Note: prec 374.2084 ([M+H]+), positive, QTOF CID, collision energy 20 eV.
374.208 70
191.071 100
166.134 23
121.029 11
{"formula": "C20H27N3O4", "precursor_ion": "C20H28N3O4+", "name": "1-{1-[4-(oxolan-3-yloxy)benzoyl]piperidin-4-yl}-1,3-diazinan-2-one", "smiles": "O=C(c1ccc(OC2CCOC2)cc1)N1CCC(N2CCCNC2=O)CC1"}
